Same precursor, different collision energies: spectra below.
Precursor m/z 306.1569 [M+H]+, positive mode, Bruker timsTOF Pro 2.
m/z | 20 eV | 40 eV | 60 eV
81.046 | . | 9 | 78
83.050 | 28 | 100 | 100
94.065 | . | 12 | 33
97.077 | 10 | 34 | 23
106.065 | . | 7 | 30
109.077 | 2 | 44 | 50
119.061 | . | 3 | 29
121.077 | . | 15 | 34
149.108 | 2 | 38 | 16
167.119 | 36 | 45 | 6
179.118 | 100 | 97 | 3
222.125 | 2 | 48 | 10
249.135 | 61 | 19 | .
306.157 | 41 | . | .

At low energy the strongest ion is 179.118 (C10H15N2O+), but at high energy 83.050 (C5H7O+) outgrows it.
FRAGMENTS	222.125 C11H16N3O2+; 179.118 C10H15N2O+; 167.119 C9H15N2O+; 149.108 C9H13N2+; 121.077 C7H9N2+; 119.061 C7H7N2+; 109.077 C6H9N2+; 106.065 C7H8N+
FORMULA	C14H19N5O3
SMILES	CCn1cc(C2OCCC2CNC(=O)c2nonc2C)cn1
